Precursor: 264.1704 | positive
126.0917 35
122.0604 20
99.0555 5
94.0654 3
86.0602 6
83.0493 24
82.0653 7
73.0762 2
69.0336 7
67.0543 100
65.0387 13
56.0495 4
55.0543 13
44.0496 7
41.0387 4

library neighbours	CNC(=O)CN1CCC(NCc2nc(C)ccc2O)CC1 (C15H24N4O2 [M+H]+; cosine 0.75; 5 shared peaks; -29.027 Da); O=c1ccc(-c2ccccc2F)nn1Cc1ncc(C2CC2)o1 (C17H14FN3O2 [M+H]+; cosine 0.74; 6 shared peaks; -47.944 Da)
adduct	[M+H]+
neutral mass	263.1634
candidate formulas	C14H21N3O2 (-1.0 ppm), C9H22ClN7 (+2.3 ppm), C7H21N9S (-3.6 ppm), C7H18FN9O (+4.9 ppm)
formula	C14H21N3O2
smiles	CC1(C)CC(=O)NCCN1Cc1ncc(C2CC2)o1
instrument	Orbitrap ID-X
collision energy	60% (normalized)
